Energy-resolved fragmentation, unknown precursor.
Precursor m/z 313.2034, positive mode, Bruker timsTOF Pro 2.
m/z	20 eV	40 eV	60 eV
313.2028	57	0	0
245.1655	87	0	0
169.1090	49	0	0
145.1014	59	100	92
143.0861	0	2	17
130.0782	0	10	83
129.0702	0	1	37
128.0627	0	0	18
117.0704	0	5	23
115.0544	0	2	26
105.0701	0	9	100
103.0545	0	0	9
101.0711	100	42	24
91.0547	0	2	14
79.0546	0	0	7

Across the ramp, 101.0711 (C4H9N2O+) is the base peak at the low end and 105.0701 (C8H9+) at the high end.
{"adduct": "[M+H]+", "fragments": "245.1655 C15H21N2O+, 169.1090 C7H13N4O+, 145.1014 C11H13+, 143.0861 C11H11+, 130.0782 C10H10+, 129.0702 C10H9+, 128.0627 C10H8+, 117.0704 C9H9+", "formula": "C18H24N4O", "smiles": "c1(C)ccc2c(c1)C(NC(=O)NCCCn1ccnc1)C(C)C2"}
